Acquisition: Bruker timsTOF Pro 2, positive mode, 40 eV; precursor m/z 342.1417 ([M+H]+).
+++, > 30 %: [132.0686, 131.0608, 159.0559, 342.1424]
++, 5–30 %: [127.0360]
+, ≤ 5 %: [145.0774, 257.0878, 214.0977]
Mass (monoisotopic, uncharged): 341.1340
Which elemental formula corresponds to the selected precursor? C19H18F2N3O+
Annotated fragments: 159.0559 C9H7N2O+, 132.0686 C8H8N2+, 131.0608 C8H7N2+, 127.0360 C7H5F2+
What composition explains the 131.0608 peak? C8H7N2+
Which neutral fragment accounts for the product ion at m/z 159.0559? C10H11F2N
Determine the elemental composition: C19H17F2N3O
What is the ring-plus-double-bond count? 12
Which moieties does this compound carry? amide; benzene ring; pyridine; aryl fluoride
Tentative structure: O=C(Cc1c[nH]c2ncccc12)N(Cc1ccc(F)cc1F)C1CC1
